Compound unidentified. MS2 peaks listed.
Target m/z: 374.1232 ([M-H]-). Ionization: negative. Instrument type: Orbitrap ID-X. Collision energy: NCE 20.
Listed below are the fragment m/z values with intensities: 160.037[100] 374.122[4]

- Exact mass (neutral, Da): 375.1307
- Give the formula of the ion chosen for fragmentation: C18H15F3N5O-
- What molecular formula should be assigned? C18H16F3N5O
- Compute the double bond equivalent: 12
- Which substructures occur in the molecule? urea, benzene ring, pyridine, pyrazole, trifluoromethyl
- What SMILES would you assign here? Cn1nc(-c2cccnc2)cc1CNC(=O)Nc1ccc(C(F)(F)F)cc1
